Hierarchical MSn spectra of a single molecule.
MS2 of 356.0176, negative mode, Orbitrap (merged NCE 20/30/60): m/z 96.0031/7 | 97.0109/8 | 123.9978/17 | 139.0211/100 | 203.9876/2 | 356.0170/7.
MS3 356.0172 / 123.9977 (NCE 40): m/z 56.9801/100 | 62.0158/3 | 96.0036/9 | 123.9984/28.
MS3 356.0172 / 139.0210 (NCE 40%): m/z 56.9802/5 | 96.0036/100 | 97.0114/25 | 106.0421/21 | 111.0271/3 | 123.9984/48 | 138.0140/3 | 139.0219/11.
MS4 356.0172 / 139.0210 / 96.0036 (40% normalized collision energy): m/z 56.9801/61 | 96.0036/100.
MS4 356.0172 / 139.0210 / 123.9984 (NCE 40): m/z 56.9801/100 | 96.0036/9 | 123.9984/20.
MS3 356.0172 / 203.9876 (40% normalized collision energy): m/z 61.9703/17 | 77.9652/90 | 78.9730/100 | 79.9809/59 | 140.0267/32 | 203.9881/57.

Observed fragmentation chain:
C15H15ClNO3S2-, minus C8H8OS gives C7H7ClNO2S-
By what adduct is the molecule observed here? [M-H]-
Formula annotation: C15H16ClNO3S2
Elucidated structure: CC(=O)c1ccc(CCNS(=O)(=O)c2cccc(Cl)c2C)s1
